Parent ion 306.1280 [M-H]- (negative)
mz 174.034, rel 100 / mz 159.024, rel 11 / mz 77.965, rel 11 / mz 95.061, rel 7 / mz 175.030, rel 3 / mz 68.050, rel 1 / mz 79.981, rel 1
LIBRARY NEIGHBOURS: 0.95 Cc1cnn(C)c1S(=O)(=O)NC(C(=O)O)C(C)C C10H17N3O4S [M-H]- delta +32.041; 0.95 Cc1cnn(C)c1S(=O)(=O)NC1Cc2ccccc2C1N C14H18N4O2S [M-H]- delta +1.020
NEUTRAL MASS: 307.1354
CANDIDATE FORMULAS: C15H21N3O2S (-0.6 ppm), C9H20F3N3O5 (-0.7 ppm), C15H18F5N (-2.2 ppm), C12H22FN3O3S (-4.3 ppm), C8H18FN9OS (+4.5 ppm); 31 CHNOPSFCl formulas within 10 ppm
FORMULA: C15H21N3O2S
FRAGMENTS: 174.034 C5H8N3O2S-, 95.061 C5H7N2-, 77.965 NO2S-
SMILES: Cc1cccc(C(C)NS(=O)(=O)c2c(C)cnn2C)c1C
INSTRUMENT: Bruker timsTOF Pro 2
COLLISION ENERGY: 40 eV
CCS: 178.7
